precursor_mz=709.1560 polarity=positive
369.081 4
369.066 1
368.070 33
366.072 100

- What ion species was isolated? [2M+Na]+
- Mass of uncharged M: 343.0836
- Give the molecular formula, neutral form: C16H14ClN5O2
- MS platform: Bruker timsTOF Pro 2
- Collision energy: 20 eV
- CCS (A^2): 251.8
